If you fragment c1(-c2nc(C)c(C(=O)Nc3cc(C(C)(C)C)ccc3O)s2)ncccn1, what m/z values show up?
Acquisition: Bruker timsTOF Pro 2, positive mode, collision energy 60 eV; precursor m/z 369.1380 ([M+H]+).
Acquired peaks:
(178.0437,1000) (C8H8N3S+), (177.0358,267), (176.0284,141) (C8H6N3S+), (137.0168,171), (136.0095,250), (134.0717,147), (106.0404,631), (73.0110,174)
Collision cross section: 193.3
